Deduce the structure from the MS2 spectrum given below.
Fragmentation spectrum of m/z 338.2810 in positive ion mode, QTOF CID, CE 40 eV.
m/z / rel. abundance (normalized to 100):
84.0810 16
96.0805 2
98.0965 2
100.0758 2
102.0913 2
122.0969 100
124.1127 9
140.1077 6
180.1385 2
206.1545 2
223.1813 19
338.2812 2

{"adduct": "[M+H]+", "formula": "C19H35N3O2", "name": "1-{2-[(2,6-dimethylmorpholin-4-yl)methyl]pyrrolidin-1-yl}-3-(piperidin-4-yl)propan-1-one", "smiles": "CC1CN(CC2CCCN2C(=O)CCC2CCNCC2)CC(C)O1"}
